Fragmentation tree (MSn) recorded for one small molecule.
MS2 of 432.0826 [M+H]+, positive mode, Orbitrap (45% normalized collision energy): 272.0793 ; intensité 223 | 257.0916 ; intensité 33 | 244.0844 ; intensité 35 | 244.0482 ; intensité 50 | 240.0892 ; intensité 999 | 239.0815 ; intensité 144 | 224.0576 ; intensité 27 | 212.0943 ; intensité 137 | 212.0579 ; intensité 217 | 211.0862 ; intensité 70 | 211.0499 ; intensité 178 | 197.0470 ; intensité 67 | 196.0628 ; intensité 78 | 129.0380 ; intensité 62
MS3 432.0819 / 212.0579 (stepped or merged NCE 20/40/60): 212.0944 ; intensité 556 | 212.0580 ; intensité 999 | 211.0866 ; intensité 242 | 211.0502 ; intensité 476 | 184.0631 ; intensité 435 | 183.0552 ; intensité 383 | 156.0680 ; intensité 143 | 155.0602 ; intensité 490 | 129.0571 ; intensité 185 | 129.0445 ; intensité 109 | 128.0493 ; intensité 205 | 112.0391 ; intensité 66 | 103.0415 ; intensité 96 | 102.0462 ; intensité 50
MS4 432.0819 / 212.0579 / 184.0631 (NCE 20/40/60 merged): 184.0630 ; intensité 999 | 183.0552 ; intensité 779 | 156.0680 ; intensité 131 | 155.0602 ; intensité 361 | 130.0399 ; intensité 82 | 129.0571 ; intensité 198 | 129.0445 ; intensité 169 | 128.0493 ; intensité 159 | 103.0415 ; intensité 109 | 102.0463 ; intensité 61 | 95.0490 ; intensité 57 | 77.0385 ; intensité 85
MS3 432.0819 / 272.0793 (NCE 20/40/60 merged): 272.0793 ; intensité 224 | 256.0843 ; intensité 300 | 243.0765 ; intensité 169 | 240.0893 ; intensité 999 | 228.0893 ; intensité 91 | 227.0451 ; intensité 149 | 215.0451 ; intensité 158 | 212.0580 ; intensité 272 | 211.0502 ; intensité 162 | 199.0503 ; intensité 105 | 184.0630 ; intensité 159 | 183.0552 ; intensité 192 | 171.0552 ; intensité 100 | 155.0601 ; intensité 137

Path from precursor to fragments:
C20H16F2N3O4S+, minus C8H8F2NO2S gives C12H8N2O2+, minus CO gives C11H8N2O+
{"formula": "C20H15F2N3O4S", "smiles": "CCN1C(=O)c2cc(S(=O)(=O)Nc3cc(F)ccc3F)ccc2Oc2cccnc21", "name": "N-(2,5-difluorophenyl)-11-ethyl-10-oxo-10,11-dihydropyrido[3,2-b][1,4]benzoxazepine-8-sulfonamide"}
